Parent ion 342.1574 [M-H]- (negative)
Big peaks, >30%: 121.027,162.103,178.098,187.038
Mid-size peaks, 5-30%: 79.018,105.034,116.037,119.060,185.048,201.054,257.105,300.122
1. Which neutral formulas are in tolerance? C17H21N5O3 (+0.7 ppm), C14H22FN5O4 (-2.6 ppm), C17H21F4N3 (-7.2 ppm); 43 CHNOPSFCl formulas within 10 ppm
2. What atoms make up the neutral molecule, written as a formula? C17H21N5O3
3. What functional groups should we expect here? amide; furan; pyrazole; pyrimidine
4. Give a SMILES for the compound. c1(NC(=O)c2c(C)oc3ncn(C)c(=O)c23)cc(CC(C)(C)C)n[nH]1
5. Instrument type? Bruker timsTOF Pro 2
6. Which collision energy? 60 eV
7. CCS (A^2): 193.5
